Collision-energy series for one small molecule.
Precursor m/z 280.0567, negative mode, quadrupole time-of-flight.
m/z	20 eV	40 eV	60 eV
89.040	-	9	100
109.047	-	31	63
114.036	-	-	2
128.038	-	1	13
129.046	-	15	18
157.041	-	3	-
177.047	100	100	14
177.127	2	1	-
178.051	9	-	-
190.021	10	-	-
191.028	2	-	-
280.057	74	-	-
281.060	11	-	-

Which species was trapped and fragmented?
[M-H]-
Annotate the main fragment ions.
109.047 C7H6F-
Formula:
C12H12FN3O2S
Elucidated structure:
Fc1ccc(C)cc1C(=O)Nc1nc(COC)ns1
